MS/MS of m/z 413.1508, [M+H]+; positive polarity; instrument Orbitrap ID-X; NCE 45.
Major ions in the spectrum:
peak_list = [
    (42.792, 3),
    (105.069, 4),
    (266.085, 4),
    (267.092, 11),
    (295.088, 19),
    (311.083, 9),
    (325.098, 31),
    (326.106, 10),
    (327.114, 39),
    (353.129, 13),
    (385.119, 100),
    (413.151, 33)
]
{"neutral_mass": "412.1435", "precursor_ion": "C22H22FN2O5+", "fragments": "385.119 C20H18FN2O5+, 353.129 C20H18FN2O3+, 327.114 C18H16FN2O3+, 326.106 C18H15FN2O3+, 325.098 C18H14FN2O3+, 311.083 C17H12FN2O3+, 295.088 C17H12FN2O2+, 267.092 C16H12FN2O+", "neutral_losses": "C2H4 (ethylene) to 385.119; C4H8O2 (C4H8O2) to 325.098", "formula": "C22H21FN2O5", "rdbe": "13", "groups": "ester, amide, methoxy, benzene ring, pyridine, aryl fluoride", "smiles": "CCOC(=O)COc1cc(-c2ccc(F)cc2)nc2ccc(NC(=O)COC)cc12", "name": "ETHYL 2-{[2-(4-FLUOROPHENYL)-6-(2-METHOXYACETAMIDO)QUINOLIN-4-YL]OXY}ACETATE"}
